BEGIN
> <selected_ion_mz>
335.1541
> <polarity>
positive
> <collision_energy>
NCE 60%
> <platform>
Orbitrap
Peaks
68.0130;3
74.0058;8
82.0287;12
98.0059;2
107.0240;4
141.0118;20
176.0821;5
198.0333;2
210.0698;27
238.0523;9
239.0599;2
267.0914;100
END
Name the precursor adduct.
[M+H]+
So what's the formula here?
C16H22N4O2S
Annotated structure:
CCCc1nc(SC2CCCC2)c2c(=O)n(C)c(=O)n(C)c2n1
Give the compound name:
5-(cyclopentylthio)-1,3-dimethyl-7-propylpyrimido[4,5-d]pyrimidine-2,4(1H,3H)-dione
